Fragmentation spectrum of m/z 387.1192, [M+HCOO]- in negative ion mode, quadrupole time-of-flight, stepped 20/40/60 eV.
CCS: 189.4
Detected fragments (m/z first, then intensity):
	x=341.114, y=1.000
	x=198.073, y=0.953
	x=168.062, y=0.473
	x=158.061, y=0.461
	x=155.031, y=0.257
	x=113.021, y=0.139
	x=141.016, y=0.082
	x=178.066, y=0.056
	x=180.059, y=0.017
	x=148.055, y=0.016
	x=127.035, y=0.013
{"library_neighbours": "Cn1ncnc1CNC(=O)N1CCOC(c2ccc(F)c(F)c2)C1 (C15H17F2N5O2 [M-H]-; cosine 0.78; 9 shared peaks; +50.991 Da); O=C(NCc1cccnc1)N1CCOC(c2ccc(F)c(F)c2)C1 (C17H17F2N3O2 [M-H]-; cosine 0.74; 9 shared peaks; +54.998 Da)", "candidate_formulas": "C10H22N4O7S (+0.2 ppm), C16H20F2N2O2S (-1.0 ppm), C16H23O6P (-6.5 ppm), C20H20FO2P (+7.3 ppm), C18H27ClS2 (-9.6 ppm); 77 CHNOPSFCl formulas within 10 ppm", "formula": "C16H20F2N2O2S", "rdbe": "7", "smiles": "O=C(NC1CCSCC1)N1CCOC(c2ccc(F)c(F)c2)C1", "name": "2-(3,4-difluorophenyl)-N-(thian-4-yl)morpholine-4-carboxamide"}
